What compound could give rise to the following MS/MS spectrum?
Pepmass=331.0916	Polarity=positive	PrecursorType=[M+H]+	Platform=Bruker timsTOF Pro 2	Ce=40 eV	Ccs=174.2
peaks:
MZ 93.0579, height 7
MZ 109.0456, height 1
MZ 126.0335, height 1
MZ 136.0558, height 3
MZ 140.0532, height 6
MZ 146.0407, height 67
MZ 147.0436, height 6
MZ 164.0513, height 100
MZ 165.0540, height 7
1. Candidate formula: C17H15FN2O2S
2. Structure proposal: CSc1ccccc1NC(=O)C1CC(=O)Nc2cc(F)ccc21
3. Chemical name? 7-fluoro-N-[2-(methylsulfanyl)phenyl]-2-oxo-1,2,3,4-tetrahydroquinoline-4-carboxamide
